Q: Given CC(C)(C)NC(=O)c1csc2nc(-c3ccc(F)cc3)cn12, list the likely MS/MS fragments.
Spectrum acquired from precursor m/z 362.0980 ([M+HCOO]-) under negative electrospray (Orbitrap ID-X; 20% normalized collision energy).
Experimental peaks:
44.998:67 217.023:727 261.013:31 316.091:999
